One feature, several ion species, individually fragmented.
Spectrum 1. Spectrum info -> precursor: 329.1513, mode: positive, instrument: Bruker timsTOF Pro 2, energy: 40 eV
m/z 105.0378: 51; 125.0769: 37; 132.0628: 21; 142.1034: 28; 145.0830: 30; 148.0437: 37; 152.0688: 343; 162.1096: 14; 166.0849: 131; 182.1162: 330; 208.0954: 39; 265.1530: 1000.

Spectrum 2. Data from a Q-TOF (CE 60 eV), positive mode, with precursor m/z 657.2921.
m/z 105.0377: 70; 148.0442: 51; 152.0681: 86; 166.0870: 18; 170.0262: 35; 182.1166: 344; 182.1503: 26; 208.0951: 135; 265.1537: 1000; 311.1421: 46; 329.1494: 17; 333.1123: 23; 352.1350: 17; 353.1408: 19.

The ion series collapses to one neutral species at 328.1440 from 329.1513 as [M+H]+, 328.1424 from 657.2921 as [2M+H]+.
1. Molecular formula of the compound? C13H23F3N2O2S
2. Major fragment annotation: from the [M+H]+ precursor, 265.1530 C12H20F3N2O+; 182.1162 C8H15F3N+; 166.0849 C7H11F3N+; 152.0688 C6H9F3N+; 105.0378 C4H9OS+
3. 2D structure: CC(CS(C)=O)NC(=O)N1CCC(C(F)(F)F)C(C)(C)C1
4. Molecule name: N-(1-methanesulfinylpropan-2-yl)-3,3-dimethyl-4-(trifluoromethyl)piperidine-1-carboxamide
